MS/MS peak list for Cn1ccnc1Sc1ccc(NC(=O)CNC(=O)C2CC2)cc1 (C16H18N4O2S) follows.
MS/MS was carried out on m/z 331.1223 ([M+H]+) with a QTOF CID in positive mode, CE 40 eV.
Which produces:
ms2 <- data.frame(mz = c(69.034, 71.991, 83.061, 93.058, 98.060, 113.017, 115.032, 124.022, 189.049, 206.075, 216.060, 218.075, 256.090, 263.097),
  I = c(0.21, 0.14, 0.09, 0.38, 0.09, 0.78, 0.04, 0.03, 0.03, 1.00, 0.05, 0.12, 0.03, 0.51))
